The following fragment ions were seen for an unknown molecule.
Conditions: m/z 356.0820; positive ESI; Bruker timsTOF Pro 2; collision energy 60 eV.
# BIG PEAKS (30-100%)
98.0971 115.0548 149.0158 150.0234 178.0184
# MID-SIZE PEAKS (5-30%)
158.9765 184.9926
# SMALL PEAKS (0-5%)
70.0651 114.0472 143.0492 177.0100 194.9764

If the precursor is [M+H]+, then M = 356.0820 - 1.0073 = 355.0747 Da.
Considering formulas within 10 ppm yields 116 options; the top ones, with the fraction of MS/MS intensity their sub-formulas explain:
C13H14FN5O4S -0.9 ppm, 100%
C17H19Cl2NO3 +1.5 ppm, 100%
C16H19ClNO4P +2.0 ppm, 100%
Result: C17H19Cl2NO3 (+1.5 ppm, RDBE 8). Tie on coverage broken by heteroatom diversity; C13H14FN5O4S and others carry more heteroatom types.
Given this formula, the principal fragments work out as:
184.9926 C9H7Cl2+, loss of C8H13NO3
158.9765 C7H5Cl2+, loss of C10H15NO3
150.0234 C9H7Cl+, loss of C8H13ClNO3
149.0158 C9H6Cl+, loss of C8H14ClNO3
143.0492 C10H7O+, loss of C7H13Cl2NO2
115.0548 C9H7+, loss of C8H13Cl2NO3
114.0472 C9H6+, loss of C8H14Cl2NO3
98.0971 C6H12N+, loss of C11H8Cl2O3
Everything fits C1(C)(C(=O)O)CCCN(C(=O)C2CC2c2cc(Cl)cc(Cl)c2)C1, a C17H19Cl2NO3 molecule.
